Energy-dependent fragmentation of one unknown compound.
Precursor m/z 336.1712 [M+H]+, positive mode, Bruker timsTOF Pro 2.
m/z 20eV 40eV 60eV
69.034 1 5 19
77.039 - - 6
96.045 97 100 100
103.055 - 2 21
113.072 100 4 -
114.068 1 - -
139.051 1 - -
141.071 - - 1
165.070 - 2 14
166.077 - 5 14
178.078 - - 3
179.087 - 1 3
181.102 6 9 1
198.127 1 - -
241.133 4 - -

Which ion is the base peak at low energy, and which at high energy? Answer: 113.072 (C5H9N2O+) and 96.045 (C5H6NO+), respectively.
{"fragments": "166.077 C13H10+; 165.070 C13H9+; 113.072 C5H9N2O+; 103.055 C8H7+; 96.045 C5H6NO+", "formula": "C20H21N3O2", "smiles": "Cc1ocnc1CNC(=O)NCC(c1ccccc1)c1ccccc1"}
